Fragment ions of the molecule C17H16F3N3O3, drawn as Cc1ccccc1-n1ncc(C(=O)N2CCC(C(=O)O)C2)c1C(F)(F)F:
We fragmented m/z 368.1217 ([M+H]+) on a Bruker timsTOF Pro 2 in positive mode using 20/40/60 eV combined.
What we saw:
91.055(24)
155.061(41)
158.041(30)
178.047(27)
183.056(29)
185.052(36)
205.058(58)
215.063(26)
225.064(21)
233.053(170)
235.069(29)
253.059(999)
348.117(266)
368.122(311)
